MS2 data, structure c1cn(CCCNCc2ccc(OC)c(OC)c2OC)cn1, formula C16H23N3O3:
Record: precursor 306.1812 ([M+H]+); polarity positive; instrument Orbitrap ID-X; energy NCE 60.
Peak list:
**s (>30%)** 166.0621
**m (5-30%)** 91.0538 [C7H7+], 136.0514, 151.0385 [C8H7O3+], 181.0855 [C10H13O3+]
**w (<5%)** 123.0800 [C8H11O+], 135.0435 [C8H7O2+], 165.0543 [C9H9O3+]
